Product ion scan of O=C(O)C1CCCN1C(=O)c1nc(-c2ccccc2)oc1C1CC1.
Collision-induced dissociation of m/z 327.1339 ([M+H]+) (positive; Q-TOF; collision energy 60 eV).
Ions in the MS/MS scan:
strong (>30%): 103.0551 104.0506 116.0512 128.0618 129.0704 184.0766
medium (5-30%): 77.0396 89.0396 115.0552 127.0549 142.0657 144.0452 156.0815
weak (<5%): 78.0351 81.0344 105.0342 154.0659 155.0725
